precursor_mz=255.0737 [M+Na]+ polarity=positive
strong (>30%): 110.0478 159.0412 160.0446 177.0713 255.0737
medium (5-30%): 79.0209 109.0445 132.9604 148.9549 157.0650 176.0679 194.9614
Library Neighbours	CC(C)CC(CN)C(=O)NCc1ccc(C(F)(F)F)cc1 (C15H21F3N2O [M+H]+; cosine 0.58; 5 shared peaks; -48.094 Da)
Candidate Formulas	C10H14F2N2S (-0.4 ppm), C12H12N2O3 (-1.3 ppm), C7H13ClN6O (+2.3 ppm), C6H13N6O2P (+3.1 ppm), C7H12F4N2O2 (+4.3 ppm); 7 CHNOPSFCl formulas within 5 ppm
Formula	C12H12N2O3
Smiles	COc1ccc(C)cc1-n1ccc(C(=O)O)n1
Instrument	Orbitrap ID-X
Collision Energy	merged NCE 20/30/60
